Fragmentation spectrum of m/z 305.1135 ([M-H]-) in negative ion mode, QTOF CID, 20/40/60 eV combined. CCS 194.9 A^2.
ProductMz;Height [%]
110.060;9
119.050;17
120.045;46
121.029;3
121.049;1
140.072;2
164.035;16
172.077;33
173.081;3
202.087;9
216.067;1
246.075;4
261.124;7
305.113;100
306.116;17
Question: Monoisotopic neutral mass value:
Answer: 306.1216
Question: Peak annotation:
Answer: 261.124 C14H17N2O3-, 246.075 C13H12NO4-, 202.087 C12H12NO2-, 172.077 C11H10NO-, 164.035 C8H6NO3-, 121.029 C7H5O2-, 120.045 C7H6NO-, 110.060 C6H8NO-
Question: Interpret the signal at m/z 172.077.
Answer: C11H10NO-
Question: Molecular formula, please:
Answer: C15H18N2O5
Question: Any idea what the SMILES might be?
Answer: NC(=O)CC1(NC(=O)c2ccc(C(=O)O)cc2)CCOCC1
